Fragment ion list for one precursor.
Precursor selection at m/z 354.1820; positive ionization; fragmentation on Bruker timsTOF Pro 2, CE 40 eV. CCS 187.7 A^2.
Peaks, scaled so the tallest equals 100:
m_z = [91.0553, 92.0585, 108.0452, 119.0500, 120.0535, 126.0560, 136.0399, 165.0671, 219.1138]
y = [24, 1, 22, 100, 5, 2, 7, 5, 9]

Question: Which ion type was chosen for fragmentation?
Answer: [M+H]+
Question: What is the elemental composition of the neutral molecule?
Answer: C20H23N3O3
Question: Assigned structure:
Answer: COc1ccnc(C(=O)N2CCC(NC(=O)c3ccc(C)cc3)CC2)c1
